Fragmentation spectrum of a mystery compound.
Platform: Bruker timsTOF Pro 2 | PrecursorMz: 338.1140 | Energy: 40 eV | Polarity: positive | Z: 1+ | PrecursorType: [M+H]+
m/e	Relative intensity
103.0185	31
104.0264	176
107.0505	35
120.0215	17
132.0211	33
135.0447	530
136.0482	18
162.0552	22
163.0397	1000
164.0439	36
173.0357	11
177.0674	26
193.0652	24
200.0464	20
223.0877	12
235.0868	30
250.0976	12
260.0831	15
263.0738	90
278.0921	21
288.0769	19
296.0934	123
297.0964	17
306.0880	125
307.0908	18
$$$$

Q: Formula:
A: C18H15N3O4
Q: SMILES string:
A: COC(=O)c1ccc(C(=O)Nc2ccc(-c3nnco3)cc2C)cc1
